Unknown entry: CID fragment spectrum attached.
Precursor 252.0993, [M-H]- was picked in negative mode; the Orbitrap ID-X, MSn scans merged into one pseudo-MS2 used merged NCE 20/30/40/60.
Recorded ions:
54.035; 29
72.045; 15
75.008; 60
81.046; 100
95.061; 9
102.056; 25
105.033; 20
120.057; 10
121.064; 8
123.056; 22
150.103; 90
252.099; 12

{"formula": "C11H15N3O4", "smiles": "CCN1C(=O)COC(C(=O)O)C1c1ccnn1C"}
